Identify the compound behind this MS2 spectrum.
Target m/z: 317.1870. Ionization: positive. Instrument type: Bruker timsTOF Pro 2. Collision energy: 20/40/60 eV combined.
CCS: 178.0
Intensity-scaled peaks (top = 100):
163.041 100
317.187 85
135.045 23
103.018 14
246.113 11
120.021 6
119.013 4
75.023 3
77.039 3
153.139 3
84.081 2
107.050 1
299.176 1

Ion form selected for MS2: [M+H]+
neutral_monoisotopic_mass: 316.1787
Formula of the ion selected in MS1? C18H25N2O3+
Candidate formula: C18H24N2O3
Tentative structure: c1cc(C(=O)OC)ccc1C(=O)N1CCC(N2CCCC2)CC1
Identify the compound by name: methyl 4-[4-(pyrrolidin-1-yl)piperidine-1-carbonyl]benzoate
